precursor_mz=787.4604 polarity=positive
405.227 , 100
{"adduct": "[2M+Na]+", "formula": "C22H30N4O2", "precursor_ion": "C44H60N8NaO4+", "instrument": "Bruker timsTOF Pro 2", "collision_energy": "60 eV", "ccs": "271.4"}
